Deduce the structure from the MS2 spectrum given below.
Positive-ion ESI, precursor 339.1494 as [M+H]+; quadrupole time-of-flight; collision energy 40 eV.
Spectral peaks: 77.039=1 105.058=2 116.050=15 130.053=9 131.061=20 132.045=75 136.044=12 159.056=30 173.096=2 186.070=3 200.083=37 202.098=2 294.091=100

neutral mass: 338.1413
precursor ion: C15H23N4O3S+
fragments: 294.091 C13H16N3O3S+, 200.083 C11H10N3O+, 159.056 C9H7N2O+
neutral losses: C2H7N (dimethylamine or ethylamine) to 294.091
formula: C15H22N4O3S
groups: tertiary amine; sulfonamide; benzene ring
name: N-[1-(3-{4-[(dimethylamino)methyl]phenyl}-1,2,4-oxadiazol-5-yl)ethyl]ethane-1-sulfonamide
smiles: o1nc(-c2ccc(CN(C)C)cc2)nc1C(C)NS(=O)(=O)CC
